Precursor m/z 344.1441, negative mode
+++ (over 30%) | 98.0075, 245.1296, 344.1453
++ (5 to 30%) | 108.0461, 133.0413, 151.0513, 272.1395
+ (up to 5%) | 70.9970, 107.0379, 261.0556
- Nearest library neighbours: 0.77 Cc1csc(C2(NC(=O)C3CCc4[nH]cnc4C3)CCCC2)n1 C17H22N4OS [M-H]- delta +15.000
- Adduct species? [M-H]-
- What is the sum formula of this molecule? C18H23N3O2S
- Calculated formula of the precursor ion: C18H22N3O2S-
- Major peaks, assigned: 245.1296 C14H17N2O2-, 108.0461 C6H6NO-, 98.0075 C4H4NS-
- Substructures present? amide, pyridine, thiazole
- What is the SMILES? c1(=O)cc(C)[nH]cc1C(=O)NC1(c2nc(C)cs2)CCCCCC1
- Instrument: Bruker timsTOF Pro 2
- Energy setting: 40 eV
- Collision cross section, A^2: 188.4
